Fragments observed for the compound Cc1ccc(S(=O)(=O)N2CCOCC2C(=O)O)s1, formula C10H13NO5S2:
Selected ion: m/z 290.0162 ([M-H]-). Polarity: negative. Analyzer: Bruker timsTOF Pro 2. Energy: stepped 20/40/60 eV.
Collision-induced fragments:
big peaks: 97.0123 [C5H5S-] 160.9737 [C5H5O2S2-] 202.0002 [C7H8NO2S2-] | mid-size peaks: 113.0059 176.9686 290.0173 [C10H12NO5S2-]
Collision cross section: 161.2
